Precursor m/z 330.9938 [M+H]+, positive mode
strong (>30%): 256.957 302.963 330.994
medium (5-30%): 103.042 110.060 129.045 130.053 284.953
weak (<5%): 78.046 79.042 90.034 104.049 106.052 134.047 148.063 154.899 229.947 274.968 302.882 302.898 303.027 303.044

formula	C11H11IN2O2
fragments	302.963 C9H8IN2O2+; 256.957 C8H6IN2+; 130.053 C8H6N2+
smiles	CCOC(=O)c1nc2cc(C)ccn2c1I
instrument	Orbitrap ID-X
collision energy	NCE 20/30/60 merged
